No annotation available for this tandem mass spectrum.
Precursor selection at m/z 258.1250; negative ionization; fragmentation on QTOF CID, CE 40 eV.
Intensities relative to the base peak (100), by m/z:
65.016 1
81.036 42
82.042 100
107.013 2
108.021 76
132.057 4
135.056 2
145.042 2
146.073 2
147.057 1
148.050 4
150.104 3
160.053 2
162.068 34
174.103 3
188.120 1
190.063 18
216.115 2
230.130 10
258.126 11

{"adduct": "[M-H]-", "neutral_mass": "259.1321", "precursor_ion": "C14H16N3O2-", "fragments": "230.130 C13H16N3O-, 190.063 C9H8N3O2-, 162.068 C8H8N3O-, 132.057 C7H6N3-, 108.021 C4H2N3O-, 82.042 C3H4N3-, 81.036 C5H5O-", "neutral_losses": "CO (carbon monoxide) to 230.130", "formula": "C14H17N3O2", "rdbe": "8", "groups": "amide; furan; pyrazole", "smiles": "C1(n2nccc2NC(=O)c2ccoc2C)CCCC1"}
